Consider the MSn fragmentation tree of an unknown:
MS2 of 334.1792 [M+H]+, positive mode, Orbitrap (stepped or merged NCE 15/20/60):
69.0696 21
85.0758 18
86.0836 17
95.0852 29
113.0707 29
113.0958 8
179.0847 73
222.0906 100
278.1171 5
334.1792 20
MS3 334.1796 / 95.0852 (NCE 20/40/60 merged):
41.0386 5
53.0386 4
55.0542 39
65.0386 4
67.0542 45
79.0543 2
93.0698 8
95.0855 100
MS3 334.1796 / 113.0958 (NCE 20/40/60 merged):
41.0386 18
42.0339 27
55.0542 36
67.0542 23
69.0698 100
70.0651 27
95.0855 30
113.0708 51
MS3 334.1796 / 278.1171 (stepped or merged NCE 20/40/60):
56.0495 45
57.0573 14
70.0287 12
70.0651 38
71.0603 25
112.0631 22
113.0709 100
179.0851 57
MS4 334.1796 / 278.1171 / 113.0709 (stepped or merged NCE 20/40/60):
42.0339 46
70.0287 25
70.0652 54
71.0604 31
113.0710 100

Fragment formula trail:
C14H28N3O4S+, minus C7H17N3O4S gives C7H11+
C14H28N3O4S+, minus C7H15N3O3S gives C7H13O+
C14H28N3O4S+, minus C4H8 gives C10H20N3O4S+, minus C5H11NO3S gives C5H9N2O+
1. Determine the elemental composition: C14H27N3O4S
2. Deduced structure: CCS(=O)(=O)N1CCN(C(=O)NC2CCOC(C)(C)C2)CC1
